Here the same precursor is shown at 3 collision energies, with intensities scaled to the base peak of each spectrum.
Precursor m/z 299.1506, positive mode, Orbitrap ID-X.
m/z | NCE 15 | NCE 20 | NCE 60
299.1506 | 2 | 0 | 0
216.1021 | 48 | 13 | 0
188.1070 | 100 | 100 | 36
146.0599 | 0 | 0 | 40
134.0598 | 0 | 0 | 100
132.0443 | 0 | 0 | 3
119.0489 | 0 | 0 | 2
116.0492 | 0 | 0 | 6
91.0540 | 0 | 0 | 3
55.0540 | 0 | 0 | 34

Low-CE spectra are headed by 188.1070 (C12H14NO+); high-CE spectra are headed by 134.0598 (C8H8NO+).
{"adduct": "[M+H]+", "fragments": "216.1021 C13H14NO2+, 188.1070 C12H14NO+, 146.0599 C9H8NO+, 134.0598 C8H8NO+, 55.0540 C4H7+", "formula": "C16H18N4O2", "smiles": "c1cccc2c1CN(C(C(=O)Nc1cn[nH]c1)C(C)C)C2=O"}
